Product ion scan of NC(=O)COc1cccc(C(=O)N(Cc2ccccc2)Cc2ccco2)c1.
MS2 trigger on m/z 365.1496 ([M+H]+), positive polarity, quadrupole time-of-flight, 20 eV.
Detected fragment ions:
peak_mz:
81.0339 91.0547 164.0712 171.0817 178.0506 205.0611 297.1239 365.1496
rel. int.:
49 11 13 2 100 4 20 17
ann:
[C5H5O+] [C7H7+] - [C12H11O+] [C9H8NO3+] [C10H9N2O3+] [C17H17N2O3+] [C21H21N2O4+]
